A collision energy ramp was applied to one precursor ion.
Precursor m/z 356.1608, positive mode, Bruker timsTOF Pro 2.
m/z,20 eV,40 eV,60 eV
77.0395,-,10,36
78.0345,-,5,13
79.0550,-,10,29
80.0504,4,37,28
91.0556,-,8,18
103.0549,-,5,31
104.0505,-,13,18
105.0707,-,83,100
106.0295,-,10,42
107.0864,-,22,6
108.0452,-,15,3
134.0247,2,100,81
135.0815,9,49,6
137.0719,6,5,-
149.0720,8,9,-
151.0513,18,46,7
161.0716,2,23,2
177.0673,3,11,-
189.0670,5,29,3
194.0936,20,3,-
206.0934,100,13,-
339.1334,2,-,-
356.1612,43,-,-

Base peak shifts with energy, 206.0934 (C10H12N3O2+) first, then 105.0707 (C8H9+) at the top of the ramp.
adduct: [M+H]+
fragments: 206.0934 C10H12N3O2+, 194.0936 C9H12N3O2+, 189.0670 C10H9N2O2+, 177.0673 C9H9N2O2+, 161.0716 C9H9N2O+, 151.0513 C7H7N2O2+, 135.0815 C9H11O+, 134.0247 C7H4NO2+
formula: C19H21N3O4
smiles: Cc1ccc(OCC(=O)N2CC3CC2C3c2ocnc2C(N)=O)cc1C
